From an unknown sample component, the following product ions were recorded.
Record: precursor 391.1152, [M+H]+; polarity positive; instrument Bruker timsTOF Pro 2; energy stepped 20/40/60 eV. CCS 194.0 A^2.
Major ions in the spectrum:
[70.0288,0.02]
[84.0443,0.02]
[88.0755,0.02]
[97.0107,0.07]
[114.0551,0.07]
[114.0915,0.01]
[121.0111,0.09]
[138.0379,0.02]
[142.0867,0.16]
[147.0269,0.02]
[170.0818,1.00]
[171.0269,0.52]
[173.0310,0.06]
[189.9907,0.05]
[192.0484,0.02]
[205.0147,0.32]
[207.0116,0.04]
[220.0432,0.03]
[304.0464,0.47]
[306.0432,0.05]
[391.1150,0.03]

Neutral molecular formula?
C19H22N2O3S2
What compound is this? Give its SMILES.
O=C(CCC(=O)N1CCc2sccc2C1c1cccs1)N1CCOCC1
